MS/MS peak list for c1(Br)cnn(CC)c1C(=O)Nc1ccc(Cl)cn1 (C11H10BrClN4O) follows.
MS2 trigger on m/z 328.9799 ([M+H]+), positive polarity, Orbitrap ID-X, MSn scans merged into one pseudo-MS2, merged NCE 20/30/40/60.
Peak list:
5-30%:
117.929 / 116.933 / 76.018 / 68.037 / 66.021
30-100%:
328.979 / 310.969 / 200.966 / 174.987 / 172.935 / 155.001 / 146.955 / 130.005 / 111.995 / 66.010
